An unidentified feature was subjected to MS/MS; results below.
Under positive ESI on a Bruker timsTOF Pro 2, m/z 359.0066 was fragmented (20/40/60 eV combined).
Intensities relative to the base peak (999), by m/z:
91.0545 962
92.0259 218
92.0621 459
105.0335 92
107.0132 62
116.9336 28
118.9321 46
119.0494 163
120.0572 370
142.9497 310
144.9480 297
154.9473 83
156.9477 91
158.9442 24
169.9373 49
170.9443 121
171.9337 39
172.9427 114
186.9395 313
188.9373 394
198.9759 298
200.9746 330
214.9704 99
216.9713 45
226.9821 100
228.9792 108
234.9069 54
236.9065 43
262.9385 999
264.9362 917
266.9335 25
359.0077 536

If [M+H]+ is correct, the neutral compound is 359.0066 - 1.0073 = 357.9993 Da.
Elemental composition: C13H15BrN2O3S, +1.8 ppm, RDBE 7.
Reading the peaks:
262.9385 C8H8BrO3S+, loss of C5H8N2
198.9759 C8H8BrO+, loss of C5H8N2O2S
170.9443 C6H4BrO+, loss of C7H12N2O2S
154.9473 C6H4Br+, loss of C7H12N2O3S
142.9497 C5H4Br+, loss of C8H12N2O3S
120.0572 C8H8O+, loss of C5H8BrN2O2S
119.0494 C8H7O+, loss of C5H9BrN2O2S
92.0621 C7H8+, loss of C6H8BrN2O3S
91.0545 C7H7+, loss of C6H9BrN2O3S
Solution: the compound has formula C13H15BrN2O3S and SMILES Brc1ccc(S(=O)(=O)n2ccnc2CC)cc1OCC.
